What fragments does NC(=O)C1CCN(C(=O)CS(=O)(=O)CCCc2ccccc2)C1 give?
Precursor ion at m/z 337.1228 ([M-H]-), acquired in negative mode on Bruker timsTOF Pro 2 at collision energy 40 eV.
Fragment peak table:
{"ms2": [[113.0721,100,"C5H9N2O-"],[223.0434,49,"C11H11O3S-"],[155.0829,5,"C7H11N2O2-"],[70.0296,5,"C3H4NO-"],[93.0019,5,"C2H5O2S-"],[92.9996,2],[63.9624,2,"O2S-"]]}
